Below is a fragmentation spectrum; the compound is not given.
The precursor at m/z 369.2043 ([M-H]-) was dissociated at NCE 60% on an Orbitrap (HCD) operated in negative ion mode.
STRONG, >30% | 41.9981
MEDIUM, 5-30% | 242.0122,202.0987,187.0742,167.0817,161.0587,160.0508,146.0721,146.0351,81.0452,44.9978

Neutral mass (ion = [M-H]-): 369.2043 + 1.0073 = 370.2116 Da.
Considering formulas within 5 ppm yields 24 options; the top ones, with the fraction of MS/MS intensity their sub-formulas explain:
C19H26N6O2 -0.4 ppm, 97%
C10H28FN10O2P -0.7 ppm, 89%
C16H27FN6O3 -3.5 ppm, 92%
Since C19H26N6O2 explains more fragment intensity than any rival, it was chosen (-0.4 ppm, RDBE 10).
The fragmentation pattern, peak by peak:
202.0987 C11H12N3O-, loss of C8H13N3O
146.0721 C8H8N3-, loss of C11H17N3O2
81.0452 C4H5N2-, loss of C15H20N4O2
41.9981 CNO-, loss of C18H25N5O; cyanate
Fragment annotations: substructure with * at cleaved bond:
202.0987 *C1CC(=O)N(C2CC2)C1c1ccnn1C
146.0721 *C(c1ccnn1C)N(*)C1CC1
81.0452 *c1ccnn1C
Solution: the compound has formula C19H26N6O2 and SMILES n1(C)nccc1C1C(NC(=O)Cc2c(C)nn(C)c2C)CC(=O)N1C1CC1.
